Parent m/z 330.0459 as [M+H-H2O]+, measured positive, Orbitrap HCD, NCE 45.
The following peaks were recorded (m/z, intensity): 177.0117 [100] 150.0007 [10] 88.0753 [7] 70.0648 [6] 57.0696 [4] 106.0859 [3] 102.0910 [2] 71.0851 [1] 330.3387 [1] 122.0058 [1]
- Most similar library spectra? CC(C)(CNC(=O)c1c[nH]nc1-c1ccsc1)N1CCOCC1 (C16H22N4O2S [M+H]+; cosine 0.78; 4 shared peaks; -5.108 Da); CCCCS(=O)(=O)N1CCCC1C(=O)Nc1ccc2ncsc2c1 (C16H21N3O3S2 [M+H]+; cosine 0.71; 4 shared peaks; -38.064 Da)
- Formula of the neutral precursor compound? C16H14ClN3O2S
- 2D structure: O=C(NCC(O)c1cccc(Cl)c1)c1cn[nH]c1-c1ccsc1
